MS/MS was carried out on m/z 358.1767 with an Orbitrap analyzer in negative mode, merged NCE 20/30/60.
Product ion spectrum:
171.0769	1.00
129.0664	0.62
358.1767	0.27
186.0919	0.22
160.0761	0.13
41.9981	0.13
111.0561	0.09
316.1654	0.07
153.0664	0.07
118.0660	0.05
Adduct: [M-H]-
Formula: C19H25N3O4
Smiles: CC(=O)N1CC(O)CC1C(=O)NC(C)c1ccc(NC(=O)C2CC2)cc1
